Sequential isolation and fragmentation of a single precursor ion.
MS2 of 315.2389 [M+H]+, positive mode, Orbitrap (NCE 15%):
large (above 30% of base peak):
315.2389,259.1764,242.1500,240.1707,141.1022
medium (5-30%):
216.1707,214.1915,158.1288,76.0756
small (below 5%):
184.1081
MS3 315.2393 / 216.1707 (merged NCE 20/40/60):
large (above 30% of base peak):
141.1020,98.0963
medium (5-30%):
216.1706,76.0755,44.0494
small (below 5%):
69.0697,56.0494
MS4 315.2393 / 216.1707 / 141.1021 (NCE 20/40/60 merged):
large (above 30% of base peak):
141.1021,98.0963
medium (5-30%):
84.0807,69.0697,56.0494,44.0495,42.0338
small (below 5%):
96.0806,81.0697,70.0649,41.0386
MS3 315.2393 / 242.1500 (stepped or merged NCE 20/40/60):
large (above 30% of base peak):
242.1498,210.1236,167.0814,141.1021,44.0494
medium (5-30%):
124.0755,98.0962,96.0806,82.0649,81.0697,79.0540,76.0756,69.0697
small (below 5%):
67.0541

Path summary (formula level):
C15H31N4O3+, minus C5H9NO gives C10H22N3O2+, minus C3H9NO gives C7H13N2O+
C15H31N4O3+, minus C4H11N gives C11H20N3O3+
Question: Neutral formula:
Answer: C15H30N4O3
Question: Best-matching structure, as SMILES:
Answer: COCCNC(=O)NCC1CCN(C(=O)NC(C)(C)C)CC1
